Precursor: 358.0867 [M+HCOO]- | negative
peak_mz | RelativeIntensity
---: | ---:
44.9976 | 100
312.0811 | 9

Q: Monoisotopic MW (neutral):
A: 313.0885
Q: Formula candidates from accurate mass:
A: C16H15N3O2S (0.0 ppm), C16H12F5N (-1.6 ppm), C11H18F2NO5P (-1.8 ppm); 26 CHNOPSFCl formulas within 5 ppm
Q: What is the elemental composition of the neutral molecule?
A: C16H15N3O2S
Q: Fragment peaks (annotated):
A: 312.0811 C16H14N3O2S-
Q: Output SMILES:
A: O=C(NCc1ccnc(-c2ccco2)c1)NCc1cccs1
Q: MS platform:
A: Orbitrap ID-X
Q: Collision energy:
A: NCE 20%
